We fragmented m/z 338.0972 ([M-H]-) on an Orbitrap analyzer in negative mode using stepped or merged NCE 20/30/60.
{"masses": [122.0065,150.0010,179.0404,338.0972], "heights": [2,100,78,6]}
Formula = C18H17N3O2S
Fragments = 179.0404 C9H9NOS-; 150.0010 C7H4NOS-
Smiles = CCC(=O)Nc1ccc(SCc2nnc(-c3ccccc3)o2)cc1
Name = N-(4-{[(5-PHENYL-1,3,4-OXADIAZOL-2-YL)METHYL]SULFANYL}PHENYL)PROPANAMIDE
